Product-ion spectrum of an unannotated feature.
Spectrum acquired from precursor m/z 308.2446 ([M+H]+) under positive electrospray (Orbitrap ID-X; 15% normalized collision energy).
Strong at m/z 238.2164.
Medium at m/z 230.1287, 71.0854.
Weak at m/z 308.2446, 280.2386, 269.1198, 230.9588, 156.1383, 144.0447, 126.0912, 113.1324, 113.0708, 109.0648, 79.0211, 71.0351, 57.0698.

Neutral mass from [M+H]+: 308.2446 - 1.0073 = 307.2373 Da.
5 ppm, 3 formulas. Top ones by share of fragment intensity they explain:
C16H29N5O +0.4 ppm, 82%
C13H30FN5O2 -3.4 ppm, 12%
C15H33NO5 +4.7 ppm, 10%
The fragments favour C16H29N5O (+0.4 ppm; RDBE 5).
Fragment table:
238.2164 C15H28NO+, loss of CH2N4
71.0854 C5H11+, loss of C11H19N5O
57.0698 C4H9+, loss of C12H21N5O; butyl cation
Fragment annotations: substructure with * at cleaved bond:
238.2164 *C1(C(=O)NC(C)CCCC(C)C)CCCCC1
71.0854 *CCC(C)C
57.0698 *CC(C)C
Annotated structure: N-(6-methylheptan-2-yl)-1-(1H-tetrazol-1-yl)cyclohexanecarboxamide (C16H29N5O), CC(C)CCCC(C)NC(=O)C1(n2cnnn2)CCCCC1
